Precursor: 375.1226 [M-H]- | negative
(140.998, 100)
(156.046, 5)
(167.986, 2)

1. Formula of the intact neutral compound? C18H21ClN4O3
2. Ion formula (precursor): C18H20ClN4O3-
3. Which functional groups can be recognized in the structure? amide; methoxy; tertiary amine; benzene ring; aryl chloride
4. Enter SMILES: CCn1nc2c(cc1=O)CN(CC(=O)Nc1cc(Cl)ccc1OC)CC2
5. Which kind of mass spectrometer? Bruker timsTOF Pro 2
6. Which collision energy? 60 eV
7. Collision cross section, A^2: 195.8
